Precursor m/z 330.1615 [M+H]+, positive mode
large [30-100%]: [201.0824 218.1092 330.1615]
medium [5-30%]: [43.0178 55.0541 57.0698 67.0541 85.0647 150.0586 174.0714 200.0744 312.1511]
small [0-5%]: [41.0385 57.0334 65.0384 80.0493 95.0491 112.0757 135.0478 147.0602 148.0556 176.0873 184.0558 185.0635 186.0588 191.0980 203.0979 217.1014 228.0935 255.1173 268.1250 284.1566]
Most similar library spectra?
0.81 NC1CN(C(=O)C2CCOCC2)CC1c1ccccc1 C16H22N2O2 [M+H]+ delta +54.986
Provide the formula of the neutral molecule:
C18H20FN3O2
What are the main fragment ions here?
218.1092 C12H13FN3+; 201.0824 C12H10FN2+; 67.0541 C5H7+
Indicative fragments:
57.0698 = butyl cation
SMILES:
O=C(Nc1nn(-c2ccc(F)cc2)c2c1CCC2)C1CCOCC1
MS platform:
Orbitrap ID-X
Collision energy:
merged NCE 20/45/60
